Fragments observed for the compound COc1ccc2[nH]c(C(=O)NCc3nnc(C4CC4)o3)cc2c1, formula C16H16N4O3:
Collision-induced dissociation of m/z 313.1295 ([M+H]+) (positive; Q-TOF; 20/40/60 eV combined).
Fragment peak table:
119.050[35]  146.061[26][C9H8NO+]  174.057[100][C10H8NO2+]
